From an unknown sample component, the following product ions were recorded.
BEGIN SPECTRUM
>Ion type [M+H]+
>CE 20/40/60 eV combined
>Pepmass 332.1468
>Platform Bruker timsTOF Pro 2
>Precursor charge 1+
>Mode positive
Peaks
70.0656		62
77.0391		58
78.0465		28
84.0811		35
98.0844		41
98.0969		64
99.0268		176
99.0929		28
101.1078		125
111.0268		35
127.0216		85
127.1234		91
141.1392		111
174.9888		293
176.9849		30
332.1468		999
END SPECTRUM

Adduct [M+H]+ -> M = 332.1468 - 1.0073 = 331.1395 Da
Neutral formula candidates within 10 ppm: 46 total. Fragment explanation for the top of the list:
C13H25Cl2F2N3 +0.5 ppm, 67%
C12H19F2N7S +1.4 ppm, 89%
C9H20F3N7OS -2.1 ppm, 68%
C14H25N3O2S2 +2.1 ppm, 95%
C12H22N5O4P -4.3 ppm, 72%
In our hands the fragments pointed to C14H25N3O2S2: +2.1 ppm, RDBE 4.
Fragment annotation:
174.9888 C6H7O2S2+, loss of C8H19N3
141.1392 C8H17N2+, loss of C6H9NO2S2
127.1234 C7H15N2+, loss of C7H11NO2S2
101.1078 C5H13N2+, loss of C9H13NO2S2
99.0268 C5H7S+, loss of C9H19N3O2S
98.0969 C6H12N+, loss of C8H14N2O2S2
98.0844 C5H10N2+, loss of C9H16NO2S2
84.0811 C5H10N+, loss of C9H16N2O2S2
70.0656 C4H8N+, loss of C10H18N2O2S2
Record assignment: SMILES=CCc1ccc(S(=O)(=O)NCC(C)N2CCN(C)CC2)s1; formula=C14H25N3O2S2
